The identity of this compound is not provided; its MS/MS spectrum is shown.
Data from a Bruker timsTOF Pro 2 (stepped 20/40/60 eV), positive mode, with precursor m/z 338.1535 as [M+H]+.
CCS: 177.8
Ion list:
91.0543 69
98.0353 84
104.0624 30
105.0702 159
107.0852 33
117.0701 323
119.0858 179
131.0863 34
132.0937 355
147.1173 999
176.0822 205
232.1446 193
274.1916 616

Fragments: 147.1173 C11H15+, 132.0937 C10H12+, 131.0863 C10H11+, 119.0858 C9H11+, 117.0701 C9H9+, 98.0353 C3H4N3O+, 91.0543 C7H7+
Formula: C16H23N3O3S
Groups: phenol, benzene ring
Smiles: CCCn1c(O)nnc1S(=O)(=O)Cc1ccc(C(C)(C)C)cc1
